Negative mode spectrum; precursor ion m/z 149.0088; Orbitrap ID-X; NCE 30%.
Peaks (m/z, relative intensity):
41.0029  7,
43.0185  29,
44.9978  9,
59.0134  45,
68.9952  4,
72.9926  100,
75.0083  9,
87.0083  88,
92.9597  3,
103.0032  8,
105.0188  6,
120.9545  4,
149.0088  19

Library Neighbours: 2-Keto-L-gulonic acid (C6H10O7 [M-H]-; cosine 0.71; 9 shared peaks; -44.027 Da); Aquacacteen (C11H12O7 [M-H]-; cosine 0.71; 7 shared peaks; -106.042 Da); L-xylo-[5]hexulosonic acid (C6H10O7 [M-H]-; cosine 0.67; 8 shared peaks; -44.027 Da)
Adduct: [M-H]-
Candidate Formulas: C4H6O6 (-2.4 ppm)
Formula: C4H6O6
Fragments: 87.0083 C3H3O3-; 72.9926 C2HO3-; 59.0134 C2H3O2-
Rdbe: 2
Class: Organooxygen compounds / Carbohydrates and carbohydrate conjugates
Np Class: Fatty acids / Fatty Acids and Conjugates / Hydroxy fatty acids
Smiles: O=C(O)C(O)C(O)C(=O)O
Name: Tartaric acid
